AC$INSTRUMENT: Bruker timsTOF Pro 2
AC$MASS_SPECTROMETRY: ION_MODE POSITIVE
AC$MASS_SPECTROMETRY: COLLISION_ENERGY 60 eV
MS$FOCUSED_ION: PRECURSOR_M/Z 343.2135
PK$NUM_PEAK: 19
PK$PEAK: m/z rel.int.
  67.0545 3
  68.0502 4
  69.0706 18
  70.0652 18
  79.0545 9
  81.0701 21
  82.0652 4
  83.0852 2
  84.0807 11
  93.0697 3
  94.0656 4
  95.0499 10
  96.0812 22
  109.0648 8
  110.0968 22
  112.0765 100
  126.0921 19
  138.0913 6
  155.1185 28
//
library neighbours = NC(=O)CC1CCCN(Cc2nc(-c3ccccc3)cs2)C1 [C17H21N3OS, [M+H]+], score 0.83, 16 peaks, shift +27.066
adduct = [M+H]+
formula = C19H26N4O2
fragments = 155.1185 C8H15N2O+, 126.0921 C7H12NO+, 112.0765 C6H10NO+, 110.0968 C7H12N+, 96.0812 C6H10N+, 81.0701 C6H9+, 70.0652 C4H8N+, 69.0706 C5H9+
name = 2-[1-({3-[4-(propan-2-yl)phenyl]-1,2,4-oxadiazol-5-yl}methyl)piperidin-4-yl]acetamide
smiles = CC(C)c1ccc(-c2noc(CN3CCC(CC(N)=O)CC3)n2)cc1
